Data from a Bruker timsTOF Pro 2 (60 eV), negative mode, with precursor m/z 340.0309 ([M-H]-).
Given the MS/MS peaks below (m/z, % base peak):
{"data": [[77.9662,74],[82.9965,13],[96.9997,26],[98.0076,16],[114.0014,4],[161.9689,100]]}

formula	C14H15NO5S2
smiles	c1cc(C(CC(=O)O)NS(=O)(=O)c2ccsc2)ccc1OC
